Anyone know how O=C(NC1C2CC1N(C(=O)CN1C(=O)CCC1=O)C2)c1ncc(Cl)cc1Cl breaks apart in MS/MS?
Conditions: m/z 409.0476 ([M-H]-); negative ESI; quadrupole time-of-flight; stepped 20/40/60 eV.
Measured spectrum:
83.026; 51% <C3H3N2O-> | 98.025; 16% <C4H4NO2-> | 112.039; 5% <C5H6NO2-> | 181.062; 100% <C8H9N2O3-> | 262.083; 12% <C12H12N3O4-> | 270.020; 5%
373.071; 5% <C17H14ClN4O4-> | 409.048; 44% <C17H15Cl2N4O4->
